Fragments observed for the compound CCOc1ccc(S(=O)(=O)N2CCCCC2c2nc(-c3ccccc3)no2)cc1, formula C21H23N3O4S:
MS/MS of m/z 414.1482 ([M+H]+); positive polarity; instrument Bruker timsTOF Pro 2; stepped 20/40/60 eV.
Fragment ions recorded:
S (above 30% of base peak): [185.028 [C8H9O3S+] 268.101 [C13H18NO3S+]]
M (5-30%): [77.039 [C6H5+] 91.055 [C7H7+] 109.029 121.065 [C8H9O+] 137.060 149.071]
